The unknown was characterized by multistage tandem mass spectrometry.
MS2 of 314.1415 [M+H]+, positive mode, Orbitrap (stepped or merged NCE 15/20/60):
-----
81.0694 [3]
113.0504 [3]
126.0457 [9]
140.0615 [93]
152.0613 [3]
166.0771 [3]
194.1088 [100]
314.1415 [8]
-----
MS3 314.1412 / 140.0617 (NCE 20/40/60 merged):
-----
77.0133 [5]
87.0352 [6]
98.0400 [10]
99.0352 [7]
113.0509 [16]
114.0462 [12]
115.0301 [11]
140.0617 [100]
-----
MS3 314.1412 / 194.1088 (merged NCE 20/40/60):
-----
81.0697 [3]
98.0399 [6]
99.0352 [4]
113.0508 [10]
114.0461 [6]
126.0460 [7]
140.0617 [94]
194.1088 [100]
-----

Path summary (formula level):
C16H17FN5O+, minus C10H10N2O gives C6H7FN3+
C16H17FN5O+, minus C6H4N2O gives C10H13FN3+
Formula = C16H16FN5O
Smiles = N#Cc1ccnc(OCC2CCCN(c3ncc(F)cn3)C2)c1
